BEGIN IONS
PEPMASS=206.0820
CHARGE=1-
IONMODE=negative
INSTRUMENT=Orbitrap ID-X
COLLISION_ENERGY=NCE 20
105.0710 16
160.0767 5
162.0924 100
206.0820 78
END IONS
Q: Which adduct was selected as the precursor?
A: [M-H]-
Q: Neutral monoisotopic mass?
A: 207.0895
Q: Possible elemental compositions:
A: C9H15F2NS (-0.2 ppm), C11H13NO3 (-1.3 ppm), C6H14ClN5O (+2.8 ppm), C5H14N5O2P (+3.7 ppm)
Q: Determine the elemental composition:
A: C11H13NO3
Q: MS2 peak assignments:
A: 162.0924 C10H12NO-, 160.0767 C10H10NO-, 105.0710 C8H9-
Q: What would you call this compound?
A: 3,5-dimethylbenzoic acid glycine
Q: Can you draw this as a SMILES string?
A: Cc1cc(C)cc(C(=O)NCC(=O)O)c1
